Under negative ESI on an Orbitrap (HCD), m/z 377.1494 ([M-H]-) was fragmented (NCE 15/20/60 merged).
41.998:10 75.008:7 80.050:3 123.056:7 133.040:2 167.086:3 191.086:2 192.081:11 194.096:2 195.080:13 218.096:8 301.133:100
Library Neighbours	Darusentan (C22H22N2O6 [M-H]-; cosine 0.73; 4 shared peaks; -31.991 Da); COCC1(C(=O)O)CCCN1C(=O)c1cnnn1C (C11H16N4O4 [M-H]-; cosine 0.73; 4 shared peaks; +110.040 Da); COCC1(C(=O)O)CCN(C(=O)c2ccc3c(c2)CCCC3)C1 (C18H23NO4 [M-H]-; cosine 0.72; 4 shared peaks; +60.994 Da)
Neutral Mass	378.1580
Formula	C22H22N2O4
Precursor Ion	C22H21N2O4-
Fragments	301.133 C20H17N2O-; 195.080 C14H11O-; 123.056 C6H7N2O-; 75.008 C2H3O3-
Class	Benzenoids > Benzene and substituted derivatives > Diphenylmethanes
Name	Ambrisentan
Smiles	COC(c1ccccc1)(c1ccccc1)C(Oc1nc(C)cc(C)n1)C(=O)O
